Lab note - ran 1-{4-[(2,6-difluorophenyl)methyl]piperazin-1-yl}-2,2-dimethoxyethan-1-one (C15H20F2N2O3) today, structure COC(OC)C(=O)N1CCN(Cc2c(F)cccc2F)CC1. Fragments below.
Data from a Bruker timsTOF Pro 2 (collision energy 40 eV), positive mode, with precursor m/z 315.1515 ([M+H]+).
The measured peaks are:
127.036:100%
75.044:19%
223.105:16%
209.089:15%
83.061:11%
210.096:11%
156.090:8%
97.077:4%
182.078:2%
141.067:2%
Ion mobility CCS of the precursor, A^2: 170.4
